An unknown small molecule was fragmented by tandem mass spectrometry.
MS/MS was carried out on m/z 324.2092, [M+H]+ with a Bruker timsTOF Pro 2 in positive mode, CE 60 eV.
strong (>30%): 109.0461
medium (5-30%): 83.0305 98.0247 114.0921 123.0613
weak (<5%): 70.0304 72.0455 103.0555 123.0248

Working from [M+H]+: M = 324.2092 - 1.0073 = 323.2019 Da.
The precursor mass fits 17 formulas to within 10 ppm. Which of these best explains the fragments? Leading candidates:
C18H30NO2P +1.6 ppm, 19%
C17H26FN3O2 +3.2 ppm, 100%
C10H23F2N9O +7.9 ppm, 21%
C22H26FN -9.3 ppm, 85%
In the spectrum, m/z 114.0921 is attributed to C6H12NO+ from C17H26FN3O2, which C22H26FN cannot reproduce.
Scoring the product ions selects C17H26FN3O2 (mass error +3.2 ppm, RDBE 6).
Given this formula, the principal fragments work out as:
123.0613 C8H8F+, loss of C9H19N3O2
114.0921 C6H12NO+, loss of C11H15FN2O
109.0461 C7H6F+, loss of C10H21N3O2; fluorobenzyl
98.0247 C4H4NO2+, loss of C13H23FN2
72.0455 C3H6NO+, loss of C14H21FN2O
Cleaved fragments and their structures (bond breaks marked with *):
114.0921 *CCC(=O)NC(C)C
98.0247 *C(=O)CCNC(*)=O
Structure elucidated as CC(C)NC(=O)CCNC(=O)NCC(C)(C)c1ccccc1F; its formula is C17H26FN3O2.
